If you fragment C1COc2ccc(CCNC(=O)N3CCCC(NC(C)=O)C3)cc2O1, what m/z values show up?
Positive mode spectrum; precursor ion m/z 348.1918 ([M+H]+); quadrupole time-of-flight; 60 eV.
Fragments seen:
67.0547  3% "C5H7+", 82.0655  6% "C5H8N+", 84.0811  100% "C5H10N+", 91.0548  6% "C7H7+", 100.0764  3% "C5H10NO+", 119.0500  2% "C8H7O+", 126.0922  9% "C7H12NO+", 127.0873  13% "C6H11N2O+", 163.0758  5% "C10H11O2+"
